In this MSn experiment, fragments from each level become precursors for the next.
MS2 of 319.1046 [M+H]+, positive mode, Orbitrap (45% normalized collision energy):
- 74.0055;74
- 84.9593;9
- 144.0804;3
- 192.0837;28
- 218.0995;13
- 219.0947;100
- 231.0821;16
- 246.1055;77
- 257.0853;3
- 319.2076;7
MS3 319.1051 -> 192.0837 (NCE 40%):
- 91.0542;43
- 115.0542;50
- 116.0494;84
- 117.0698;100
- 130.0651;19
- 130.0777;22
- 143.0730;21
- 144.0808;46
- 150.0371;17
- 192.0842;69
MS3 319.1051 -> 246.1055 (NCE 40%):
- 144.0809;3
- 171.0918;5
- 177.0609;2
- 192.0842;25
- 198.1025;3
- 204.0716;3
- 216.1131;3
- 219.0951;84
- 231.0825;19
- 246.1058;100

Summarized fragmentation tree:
C15H19N4S2+ -(C4H5N3S)-> C11H14NS+
formula: C15H18N4S2
smiles: CSc1nncc(-c2cc3c(c(SC)n2)CCCCC3)n1
